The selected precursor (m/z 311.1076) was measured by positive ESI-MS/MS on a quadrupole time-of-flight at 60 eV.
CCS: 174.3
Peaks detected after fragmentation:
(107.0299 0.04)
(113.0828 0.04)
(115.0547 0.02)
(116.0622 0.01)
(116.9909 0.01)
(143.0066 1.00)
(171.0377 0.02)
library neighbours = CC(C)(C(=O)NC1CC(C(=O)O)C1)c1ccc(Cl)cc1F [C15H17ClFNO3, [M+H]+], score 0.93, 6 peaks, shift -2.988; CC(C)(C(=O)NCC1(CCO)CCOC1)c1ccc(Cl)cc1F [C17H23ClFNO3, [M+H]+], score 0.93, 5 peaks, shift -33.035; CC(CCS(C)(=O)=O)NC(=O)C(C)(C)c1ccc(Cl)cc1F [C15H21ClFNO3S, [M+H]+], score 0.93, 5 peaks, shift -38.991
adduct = [M+H]+
neutral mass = 310.0997
formula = C14H16ClFN4O
precursor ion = C14H17ClFN4O+
smiles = Cc1nc(NC(=O)C(C)(C)c2ccc(Cl)cc2F)nn1C
